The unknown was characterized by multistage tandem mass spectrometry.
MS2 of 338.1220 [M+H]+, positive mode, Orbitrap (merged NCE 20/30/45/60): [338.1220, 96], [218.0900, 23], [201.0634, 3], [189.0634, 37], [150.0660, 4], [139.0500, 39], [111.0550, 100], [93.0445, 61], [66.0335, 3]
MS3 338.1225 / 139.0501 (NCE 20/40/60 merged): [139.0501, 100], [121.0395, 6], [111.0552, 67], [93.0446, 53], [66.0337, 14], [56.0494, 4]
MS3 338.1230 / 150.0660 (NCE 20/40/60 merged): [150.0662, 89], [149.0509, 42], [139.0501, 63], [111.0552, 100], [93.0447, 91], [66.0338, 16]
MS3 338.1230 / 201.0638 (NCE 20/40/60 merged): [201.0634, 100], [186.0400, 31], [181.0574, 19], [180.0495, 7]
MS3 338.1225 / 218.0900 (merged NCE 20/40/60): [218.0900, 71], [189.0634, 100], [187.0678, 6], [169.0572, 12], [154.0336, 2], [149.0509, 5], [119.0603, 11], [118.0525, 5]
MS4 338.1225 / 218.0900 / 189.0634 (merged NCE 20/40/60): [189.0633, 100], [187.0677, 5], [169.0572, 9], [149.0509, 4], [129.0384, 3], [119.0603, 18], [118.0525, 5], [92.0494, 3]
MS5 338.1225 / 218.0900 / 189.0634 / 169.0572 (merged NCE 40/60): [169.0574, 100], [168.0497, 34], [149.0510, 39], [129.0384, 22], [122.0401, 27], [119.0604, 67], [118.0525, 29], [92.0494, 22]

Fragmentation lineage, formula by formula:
C15H15F3N5O+, minus C8H7F3N2 gives C7H8N3O+
C15H15F3N5O+, minus C6H7N3O gives C9H8F3N2+
C15H15F3N5O+, minus C6H4N2O gives C9H11F3N3+, minus CH3N gives C8H8F3N2+, minus FH gives C8H7F2N2+
1. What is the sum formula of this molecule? C15H14F3N5O
2. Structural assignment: Nc1cccnc1C(=O)N1CCC(c2nccc(C(F)(F)F)n2)C1
